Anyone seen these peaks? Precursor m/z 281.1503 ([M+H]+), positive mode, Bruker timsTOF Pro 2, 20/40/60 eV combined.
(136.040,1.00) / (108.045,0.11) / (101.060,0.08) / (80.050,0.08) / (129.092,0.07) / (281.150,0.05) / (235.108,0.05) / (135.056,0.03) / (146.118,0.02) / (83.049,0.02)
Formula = C14H20N2O4
Fragments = 136.040 C7H6NO2+, 108.045 C6H6NO+, 101.060 C5H9O2+
Groups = ester, amide, pyridine
Smiles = Cc1ccc(C(=O)NC(C)CCC(=O)OCC)c(=O)[nH]1
